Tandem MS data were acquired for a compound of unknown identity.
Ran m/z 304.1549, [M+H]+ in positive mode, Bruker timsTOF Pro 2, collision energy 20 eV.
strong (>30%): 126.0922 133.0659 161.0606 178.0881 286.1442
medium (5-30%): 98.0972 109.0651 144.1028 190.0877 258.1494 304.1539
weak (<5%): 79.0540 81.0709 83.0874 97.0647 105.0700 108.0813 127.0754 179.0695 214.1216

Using [M+H]+, the arithmetic 304.1549 - 1.0073 gives 303.1476 Da for M.
We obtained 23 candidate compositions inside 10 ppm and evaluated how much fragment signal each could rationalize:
C10H21N7O2S -0.4 ppm, 90%
C17H21NO4 +1.9 ppm, 100%
C11H22N5O3P +5.3 ppm, 87%
C10H18FN7O3 +7.0 ppm, 90%
Fragment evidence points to C17H21NO4; deviation +1.9 ppm, 8 rings plus double bonds.
Sub-formulas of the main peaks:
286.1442 C17H20NO3+, loss of water (H2O)
178.0881 C10H12NO2+, loss of C7H10O2
161.0606 C10H9O2+, loss of C7H13NO2
144.1028 C7H14NO2+, loss of C10H8O2
133.0659 C9H9O+, loss of C8H13NO3
126.0922 C7H12NO+, loss of C10H10O3
109.0651 C7H9O+, loss of C10H13NO3
Structural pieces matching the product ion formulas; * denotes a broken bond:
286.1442 *C(=O)C(CNC(=O)C1COc2ccccc2C1)CC1CC1
178.0881 *NC(=O)C1COc2ccccc2C1
161.0606 *C(=O)C1COc2ccccc2C1
144.1028 *NCC(CC1CC1)C(=O)O
Record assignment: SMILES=O=C(O)C(CNC(=O)C1COc2ccccc2C1)CC1CC1; formula=C17H21NO4
